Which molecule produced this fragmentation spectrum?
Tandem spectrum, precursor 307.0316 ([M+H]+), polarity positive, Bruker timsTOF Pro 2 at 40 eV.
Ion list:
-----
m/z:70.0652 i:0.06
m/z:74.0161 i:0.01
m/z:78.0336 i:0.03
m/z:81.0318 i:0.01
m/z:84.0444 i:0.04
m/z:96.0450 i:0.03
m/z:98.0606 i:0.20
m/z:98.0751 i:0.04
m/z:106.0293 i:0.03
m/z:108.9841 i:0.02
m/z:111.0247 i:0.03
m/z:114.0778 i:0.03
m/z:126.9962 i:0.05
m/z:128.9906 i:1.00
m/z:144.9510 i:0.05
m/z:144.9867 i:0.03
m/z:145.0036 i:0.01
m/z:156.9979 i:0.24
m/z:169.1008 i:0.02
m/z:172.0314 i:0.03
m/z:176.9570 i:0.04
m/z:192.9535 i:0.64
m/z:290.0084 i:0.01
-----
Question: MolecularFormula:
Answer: C11H12ClFN2O3S
Question: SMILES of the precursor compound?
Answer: O=C1CCC(NS(=O)(=O)c2cc(Cl)ccc2F)CN1
